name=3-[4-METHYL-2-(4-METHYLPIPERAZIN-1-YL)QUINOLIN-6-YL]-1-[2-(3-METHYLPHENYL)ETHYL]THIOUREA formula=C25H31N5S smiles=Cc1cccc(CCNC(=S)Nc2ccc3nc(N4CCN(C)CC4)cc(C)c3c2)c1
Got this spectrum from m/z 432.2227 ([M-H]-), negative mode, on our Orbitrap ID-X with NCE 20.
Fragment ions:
57.9750 | 119; 255.1602 | 1000; 280.1558 | 160; 314.1429 | 93; 432.2217 | 583
